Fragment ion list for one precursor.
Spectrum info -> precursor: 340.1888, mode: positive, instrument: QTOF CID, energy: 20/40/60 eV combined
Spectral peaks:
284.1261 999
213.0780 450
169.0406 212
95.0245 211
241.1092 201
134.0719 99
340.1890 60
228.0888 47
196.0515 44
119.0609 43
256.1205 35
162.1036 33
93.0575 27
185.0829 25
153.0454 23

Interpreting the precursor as [M+H]+ gives M = 340.1888 - 1.0073, i.e. 339.1815 Da.
Formula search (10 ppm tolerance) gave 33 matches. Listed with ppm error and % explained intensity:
C17H21N7O +2.3 ppm, 100%
C13H26FN3O6 +2.8 ppm, 72%
C17H29N3S2 +3.6 ppm, 79%
Annotation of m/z 169.0406 as C10H5N2O+ requires C17H21N7O; C17H29N3S2 cannot supply it.
Going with C17H21N7O here - most fragments fit it, +2.3 ppm off, RDBE 11.
Key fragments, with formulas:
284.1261 C13H14N7O+, loss of butene (C4H8)
169.0406 C10H5N2O+, loss of C7H17N5
134.0719 C7H8N3+, loss of C10H14N4O
119.0609 C7H7N2+, loss of C10H15N5O
95.0245 C4H3N2O+, loss of C13H19N5
Structure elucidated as CCn1nnnc1-c1cccc(NC(=O)c2cnn(C(C)(C)C)c2)c1; its formula is C17H21N7O.
